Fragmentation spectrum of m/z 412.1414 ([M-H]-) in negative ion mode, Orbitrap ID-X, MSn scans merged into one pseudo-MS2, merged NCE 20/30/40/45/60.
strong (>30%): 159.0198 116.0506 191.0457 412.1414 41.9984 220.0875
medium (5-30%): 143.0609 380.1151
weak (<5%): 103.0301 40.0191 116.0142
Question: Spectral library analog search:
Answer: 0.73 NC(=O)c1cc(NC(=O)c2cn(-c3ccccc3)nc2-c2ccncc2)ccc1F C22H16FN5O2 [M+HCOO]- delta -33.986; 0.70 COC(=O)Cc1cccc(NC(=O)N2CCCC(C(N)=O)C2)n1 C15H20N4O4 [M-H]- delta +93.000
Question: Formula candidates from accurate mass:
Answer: C23H19N5O3 (-0.3 ppm), C18H19F4N5O2 (+2.9 ppm), C21H24N3O4P (-4.3 ppm); 70 CHNOPSFCl formulas within 5 ppm
Question: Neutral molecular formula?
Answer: C23H19N5O3
Question: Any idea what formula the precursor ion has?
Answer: C23H18N5O3-
Question: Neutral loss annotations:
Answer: CH4O (methanol) to 380.1151
Question: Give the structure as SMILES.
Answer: c1cccc(-n2cc(C(=O)Nc3ccc(NC(=O)OC)cc3)c(-c3cccnc3)n2)c1
